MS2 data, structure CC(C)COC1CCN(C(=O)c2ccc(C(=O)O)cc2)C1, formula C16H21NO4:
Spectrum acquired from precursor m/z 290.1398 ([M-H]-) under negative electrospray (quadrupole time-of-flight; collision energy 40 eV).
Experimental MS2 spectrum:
134.061; 9 "C8H8NO-"
162.055; 31 "C9H8NO2-"
172.077; 6 "C11H10NO-"
173.084; 4
246.151; 100 "C15H20NO2-"
